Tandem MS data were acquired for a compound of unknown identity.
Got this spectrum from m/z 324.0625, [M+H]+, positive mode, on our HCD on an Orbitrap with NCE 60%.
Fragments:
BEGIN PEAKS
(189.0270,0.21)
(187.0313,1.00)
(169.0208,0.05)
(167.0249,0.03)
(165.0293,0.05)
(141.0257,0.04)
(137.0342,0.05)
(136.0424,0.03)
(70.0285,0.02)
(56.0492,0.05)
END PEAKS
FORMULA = C11H12F3N3O3S
SMILES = O=C(Nc1ccc(C(F)(F)F)nc1)N1CCS(=O)(=O)CC1
NAME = 1,1-dioxo-N-[6-(trifluoromethyl)pyridin-3-yl]-1lambda6-thiomorpholine-4-carboxamide
